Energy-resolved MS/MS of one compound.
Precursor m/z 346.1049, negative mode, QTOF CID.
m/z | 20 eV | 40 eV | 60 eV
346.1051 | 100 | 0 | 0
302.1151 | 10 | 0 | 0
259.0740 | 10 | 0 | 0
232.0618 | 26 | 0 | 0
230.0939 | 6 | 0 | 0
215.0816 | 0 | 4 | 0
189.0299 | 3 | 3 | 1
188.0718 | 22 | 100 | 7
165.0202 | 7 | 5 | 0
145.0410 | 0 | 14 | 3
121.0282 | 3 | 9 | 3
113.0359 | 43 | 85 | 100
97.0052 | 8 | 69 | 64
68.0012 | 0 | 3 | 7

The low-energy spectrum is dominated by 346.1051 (C16H16N3O6-), the high-energy spectrum by 113.0359 (C4H5N2O2-).
Adduct: [M-H]-
Formula: C16H17N3O6
Smiles: c1cc(C(=O)O)cc(C(=O)N2CCOCC2c2noc(COC)n2)c1
